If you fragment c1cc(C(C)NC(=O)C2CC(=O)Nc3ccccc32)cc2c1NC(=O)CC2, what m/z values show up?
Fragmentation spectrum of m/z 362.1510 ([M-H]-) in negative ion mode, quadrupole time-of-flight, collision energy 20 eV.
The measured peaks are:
HIGH, 30-100%: m/z 146.062 [C9H8NO-] 362.151 [C21H20N3O3-]
MID, 5-30%: m/z 189.068 [C10H9N2O2-] 317.157 [C20H19N3O-]
